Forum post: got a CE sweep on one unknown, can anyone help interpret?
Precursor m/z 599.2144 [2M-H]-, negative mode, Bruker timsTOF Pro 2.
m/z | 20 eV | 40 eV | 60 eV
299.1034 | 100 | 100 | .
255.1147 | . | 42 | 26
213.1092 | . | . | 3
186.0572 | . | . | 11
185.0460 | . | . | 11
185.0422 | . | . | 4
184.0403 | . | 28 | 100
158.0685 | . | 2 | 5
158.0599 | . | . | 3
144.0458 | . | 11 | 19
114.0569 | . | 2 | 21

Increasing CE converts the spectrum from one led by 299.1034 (C16H15N2O4-) to one led by 184.0403 (C11H6NO2-).
1. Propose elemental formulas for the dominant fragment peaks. 299.1034 C16H15N2O4-, 255.1147 C15H15N2O2-, 186.0572 C11H8NO2-, 184.0403 C11H6NO2-, 144.0458 C9H6NO-, 114.0569 C5H8NO2-
2. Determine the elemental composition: C16H16N2O4
3. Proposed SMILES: O=C(O)C1CCCN1C(=O)Cn1ccc(=O)c2ccccc21
